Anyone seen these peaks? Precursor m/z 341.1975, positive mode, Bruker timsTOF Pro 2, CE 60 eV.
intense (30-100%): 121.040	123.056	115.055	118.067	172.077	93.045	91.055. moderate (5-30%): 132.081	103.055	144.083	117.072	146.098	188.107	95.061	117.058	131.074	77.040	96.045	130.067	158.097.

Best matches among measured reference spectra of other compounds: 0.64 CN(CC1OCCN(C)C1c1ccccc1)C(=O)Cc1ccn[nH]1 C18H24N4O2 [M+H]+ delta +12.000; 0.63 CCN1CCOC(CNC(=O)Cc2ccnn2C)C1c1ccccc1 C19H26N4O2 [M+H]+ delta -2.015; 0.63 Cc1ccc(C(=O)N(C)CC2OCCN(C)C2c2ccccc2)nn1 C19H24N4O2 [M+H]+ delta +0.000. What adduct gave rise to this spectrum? [M+H]+. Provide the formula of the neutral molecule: C19H24N4O2. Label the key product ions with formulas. 172.077 C11H10NO+, 132.081 C9H10N+, 123.056 C6H7N2O+, 121.040 C6H5N2O+, 118.067 C8H8N+, 115.055 C9H7+, 93.045 C5H5N2+, 91.055 C7H7+. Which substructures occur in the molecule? amide, tertiary amine, benzene ring, morpholine. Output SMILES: Cc1nnccc1C(=O)N(C)CC1OCCN(C)C1c1ccccc1. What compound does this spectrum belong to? N,3-dimethyl-N-{[(2S,3S)-4-methyl-3-phenylmorpholin-2-yl]methyl}pyridazine-4-carboxamide.
